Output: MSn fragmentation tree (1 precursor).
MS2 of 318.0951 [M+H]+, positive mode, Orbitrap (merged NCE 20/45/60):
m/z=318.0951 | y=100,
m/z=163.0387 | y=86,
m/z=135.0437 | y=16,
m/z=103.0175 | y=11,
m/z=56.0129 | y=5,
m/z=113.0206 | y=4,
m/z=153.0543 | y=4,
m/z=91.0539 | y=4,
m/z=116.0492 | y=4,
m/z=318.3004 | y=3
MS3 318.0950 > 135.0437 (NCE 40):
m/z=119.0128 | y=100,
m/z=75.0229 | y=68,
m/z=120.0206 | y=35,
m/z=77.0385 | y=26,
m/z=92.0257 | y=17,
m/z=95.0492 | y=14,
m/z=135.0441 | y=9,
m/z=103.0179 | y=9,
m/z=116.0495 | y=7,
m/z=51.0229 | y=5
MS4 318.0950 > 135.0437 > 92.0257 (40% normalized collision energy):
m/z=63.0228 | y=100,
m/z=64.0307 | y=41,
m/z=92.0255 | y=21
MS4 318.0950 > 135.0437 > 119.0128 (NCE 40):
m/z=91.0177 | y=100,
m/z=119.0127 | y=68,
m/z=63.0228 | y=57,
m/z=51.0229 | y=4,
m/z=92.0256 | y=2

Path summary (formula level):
C14H15F3NO4+ -(C6H8F3NO2)-> C8H7O2+ -(C2H3O)-> C6H4O+
C14H15F3NO4+ -(C6H8F3NO2)-> C8H7O2+ -(CH4)-> C7H3O2+
1. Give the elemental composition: C14H14F3NO4
2. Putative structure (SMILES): COC(=O)c1ccc(C(=O)N2CC(OCC(F)(F)F)C2)cc1
